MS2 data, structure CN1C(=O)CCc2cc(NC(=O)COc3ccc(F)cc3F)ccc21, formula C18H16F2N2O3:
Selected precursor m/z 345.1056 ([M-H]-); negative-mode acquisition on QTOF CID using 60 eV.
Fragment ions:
89.003 : 27%
109.009 : 20%
129.016 : 100%
225.085 : 27%
238.057 : 4%
253.077 : 7%
254.081 : 3%
254.086 : 5%
CCS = 185.9
